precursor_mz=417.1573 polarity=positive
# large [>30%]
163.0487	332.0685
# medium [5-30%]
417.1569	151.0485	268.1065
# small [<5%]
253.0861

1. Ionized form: [M+H]+
2. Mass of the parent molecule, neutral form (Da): 416.1494
3. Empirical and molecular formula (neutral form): C18H23F3N4O2S
4. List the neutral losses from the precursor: C5H11N (piperidine) to 332.0685
5. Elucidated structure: C1CCCN(S(=O)(=O)c2ccc(C)c(NCc3nccn3CC(F)(F)F)c2)C1
6. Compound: 2-methyl-5-(piperidine-1-sulfonyl)-N-{[1-(2,2,2-trifluoroethyl)-1H-imidazol-2-yl]methyl}aniline
7. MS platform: Bruker timsTOF Pro 2
8. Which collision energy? 20/40/60 eV combined
9. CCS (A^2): 192.7
